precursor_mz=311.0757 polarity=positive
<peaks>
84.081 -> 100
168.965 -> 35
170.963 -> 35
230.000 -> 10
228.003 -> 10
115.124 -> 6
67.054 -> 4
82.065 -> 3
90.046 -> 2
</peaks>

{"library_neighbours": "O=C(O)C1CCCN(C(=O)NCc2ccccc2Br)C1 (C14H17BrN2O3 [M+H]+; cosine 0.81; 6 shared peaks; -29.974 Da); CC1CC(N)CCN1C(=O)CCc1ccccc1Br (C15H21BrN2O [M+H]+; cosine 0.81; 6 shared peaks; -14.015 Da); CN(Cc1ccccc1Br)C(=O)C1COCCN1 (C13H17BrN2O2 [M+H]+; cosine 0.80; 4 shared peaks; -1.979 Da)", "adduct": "[M+H]+", "formula": "C14H19BrN2O", "smiles": "CN(C(=O)Cc1ccccc1Br)C1CCNCC1", "instrument": "Bruker timsTOF Pro 2", "collision_energy": "40 eV", "ccs": "162.4"}
